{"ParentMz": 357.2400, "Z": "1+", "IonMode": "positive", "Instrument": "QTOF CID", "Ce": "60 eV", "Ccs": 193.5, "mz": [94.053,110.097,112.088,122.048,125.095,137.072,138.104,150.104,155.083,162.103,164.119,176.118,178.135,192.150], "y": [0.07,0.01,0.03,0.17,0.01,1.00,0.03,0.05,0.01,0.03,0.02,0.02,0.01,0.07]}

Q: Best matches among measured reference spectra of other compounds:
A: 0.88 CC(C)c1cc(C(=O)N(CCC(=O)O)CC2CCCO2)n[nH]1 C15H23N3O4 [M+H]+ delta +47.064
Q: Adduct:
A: [M+H]+
Q: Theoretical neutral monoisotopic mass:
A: 356.2325
Q: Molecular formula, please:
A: C19H28N6O
Q: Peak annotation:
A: 192.150 C11H18N3+, 137.072 C7H9N2O+, 94.053 C5H6N2+
Q: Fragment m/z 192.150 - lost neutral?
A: C8H11N3O
Q: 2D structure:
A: CC(C)c1n[nH]c(C2CN(C(=O)c3cc(C(C)C)[nH]n3)CC2C2CC2)n1
